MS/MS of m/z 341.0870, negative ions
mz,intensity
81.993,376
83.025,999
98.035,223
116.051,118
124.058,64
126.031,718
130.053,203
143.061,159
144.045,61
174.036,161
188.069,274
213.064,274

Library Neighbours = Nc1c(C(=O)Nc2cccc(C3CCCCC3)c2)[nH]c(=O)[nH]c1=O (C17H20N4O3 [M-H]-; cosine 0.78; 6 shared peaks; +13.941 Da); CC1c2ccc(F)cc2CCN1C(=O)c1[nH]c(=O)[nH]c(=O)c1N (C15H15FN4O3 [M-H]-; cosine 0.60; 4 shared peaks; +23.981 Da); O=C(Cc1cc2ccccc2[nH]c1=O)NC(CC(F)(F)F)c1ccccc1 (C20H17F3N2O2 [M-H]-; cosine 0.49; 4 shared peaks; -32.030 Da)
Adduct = [M-H]-
Neutral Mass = 342.0940
Formula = C14H13F3N4O3
Smiles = Nc1c(C(=O)Nc2ccc(CCC(F)(F)F)cc2)[nH]c(=O)[nH]c1=O
Instrument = Bruker timsTOF Pro 2
Collision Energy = 60 eV
Ccs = 177.4
